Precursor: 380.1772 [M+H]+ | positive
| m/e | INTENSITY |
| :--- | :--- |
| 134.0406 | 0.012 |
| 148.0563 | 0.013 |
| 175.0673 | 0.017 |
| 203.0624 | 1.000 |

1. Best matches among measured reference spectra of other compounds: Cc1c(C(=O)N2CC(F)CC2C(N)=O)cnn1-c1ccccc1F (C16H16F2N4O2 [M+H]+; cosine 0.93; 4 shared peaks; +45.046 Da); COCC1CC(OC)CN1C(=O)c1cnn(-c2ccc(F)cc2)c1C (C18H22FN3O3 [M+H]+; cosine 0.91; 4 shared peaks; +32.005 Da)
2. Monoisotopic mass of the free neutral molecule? 379.1696
3. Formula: C22H22FN3O2
4. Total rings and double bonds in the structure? 13
5. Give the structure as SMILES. Cc1c(C(=O)N2CCC(Oc3ccccc3)CC2)cnn1-c1ccc(F)cc1
6. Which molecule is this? 1-[1-(4-fluorophenyl)-5-methyl-1H-pyrazole-4-carbonyl]-4-phenoxypiperidine
7. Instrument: Bruker timsTOF Pro 2
8. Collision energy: 40 eV
9. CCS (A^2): 198.4
